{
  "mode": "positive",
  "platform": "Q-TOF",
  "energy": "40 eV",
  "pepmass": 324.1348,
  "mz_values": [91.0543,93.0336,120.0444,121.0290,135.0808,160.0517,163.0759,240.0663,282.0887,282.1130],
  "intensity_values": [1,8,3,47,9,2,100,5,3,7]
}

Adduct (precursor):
[M+H]+
Anyone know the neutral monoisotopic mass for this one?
323.1270
State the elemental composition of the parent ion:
C18H18N3O3+
Which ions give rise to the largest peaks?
163.0759 C10H11O2+, 135.0808 C9H11O+, 121.0290 C7H5O2+
Which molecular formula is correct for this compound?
C18H17N3O3
Index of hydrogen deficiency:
12
Structural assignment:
CCCOc1cccc(C(=O)Nc2ccc(-c3nnco3)cc2)c1
